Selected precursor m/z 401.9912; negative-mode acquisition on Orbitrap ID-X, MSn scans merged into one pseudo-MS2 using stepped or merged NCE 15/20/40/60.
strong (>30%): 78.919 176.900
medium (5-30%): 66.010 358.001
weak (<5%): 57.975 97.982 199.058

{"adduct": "[M-H]-", "formula": "C17H14BrN3O2S", "neutral_losses": "CO2 (carbon dioxide) to 358.001", "diagnostic_ions": "78.919 = bromide", "class": "Azoles / Triazoles", "groups": "carboxylic acid; thioether; benzene ring; aryl bromide", "smiles": "O=C(O)CSc1nnc(Br)n1-c1ccc(C2CC2)c2ccccc12", "name": "Lesinurad"}
